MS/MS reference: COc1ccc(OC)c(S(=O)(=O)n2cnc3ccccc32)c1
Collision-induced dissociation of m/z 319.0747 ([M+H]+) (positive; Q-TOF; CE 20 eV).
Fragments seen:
77.039 4
94.042 3
105.034 5
107.049 17
109.065 61
125.060 2
135.052 3
137.060 100
153.055 15
201.022 46
203.019 3
319.075 45
Collision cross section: 166.5
